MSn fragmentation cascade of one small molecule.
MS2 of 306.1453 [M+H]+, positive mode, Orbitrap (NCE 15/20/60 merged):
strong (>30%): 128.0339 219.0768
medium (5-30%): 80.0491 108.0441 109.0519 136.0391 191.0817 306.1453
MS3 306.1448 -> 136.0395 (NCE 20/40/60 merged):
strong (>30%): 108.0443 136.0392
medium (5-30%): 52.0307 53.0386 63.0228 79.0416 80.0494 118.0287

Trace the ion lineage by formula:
C15H20N3O4+ -(C8H14N2O2)-> C7H6NO2+
Determine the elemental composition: C15H19N3O4. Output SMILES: Cc1cc(C(=O)NCC(c2ccco2)N2CCOCC2)no1.
